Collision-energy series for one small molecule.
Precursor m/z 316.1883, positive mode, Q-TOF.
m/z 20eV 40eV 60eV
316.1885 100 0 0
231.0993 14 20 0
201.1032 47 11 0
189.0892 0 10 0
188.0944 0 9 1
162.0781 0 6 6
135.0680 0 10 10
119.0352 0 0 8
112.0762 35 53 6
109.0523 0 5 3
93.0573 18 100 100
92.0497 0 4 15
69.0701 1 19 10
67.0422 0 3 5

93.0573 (C6H7N+) becomes the base peak at high energy, while 316.1885 (C15H22N7O+) holds that role at low energy.
Adduct: [M+H]+
Fragments: 231.0993 C10H11N6O+, 189.0892 C8H9N6+, 112.0762 C6H10NO+, 93.0573 C6H7N+, 92.0497 C6H6N+, 69.0701 C5H9+
Formula: C15H21N7O
Name: 6-[4-(piperidine-1-carbonyl)piperazin-1-yl]-7H-purine
Smiles: O=C(N1CCCCC1)N1CCN(c2ncnc3nc[nH]c23)CC1
